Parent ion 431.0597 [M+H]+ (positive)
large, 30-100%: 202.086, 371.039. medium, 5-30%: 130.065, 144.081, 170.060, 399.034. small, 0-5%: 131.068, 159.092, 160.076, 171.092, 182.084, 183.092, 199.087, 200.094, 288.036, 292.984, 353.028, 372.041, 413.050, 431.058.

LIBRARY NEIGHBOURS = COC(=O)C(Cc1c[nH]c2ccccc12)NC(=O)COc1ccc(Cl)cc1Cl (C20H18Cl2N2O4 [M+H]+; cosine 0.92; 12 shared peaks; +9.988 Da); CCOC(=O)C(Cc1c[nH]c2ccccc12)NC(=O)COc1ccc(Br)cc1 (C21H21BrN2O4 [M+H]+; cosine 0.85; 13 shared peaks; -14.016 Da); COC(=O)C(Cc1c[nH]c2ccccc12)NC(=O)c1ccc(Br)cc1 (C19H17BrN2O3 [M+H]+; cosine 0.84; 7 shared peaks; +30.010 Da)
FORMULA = C20H19BrN2O4
FRAGMENTS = 399.034 C19H16BrN2O3+; 371.039 C18H16BrN2O2+; 202.086 C12H12NO2+; 144.081 C10H10N+; 130.065 C9H8N+
RDBE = 12
SMILES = O(C)C(=O)C(Cc1c[nH]c2ccccc12)NC(=O)COc1ccc(Br)cc1
INSTRUMENT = Orbitrap ID-X
COLLISION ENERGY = 20% (normalized)
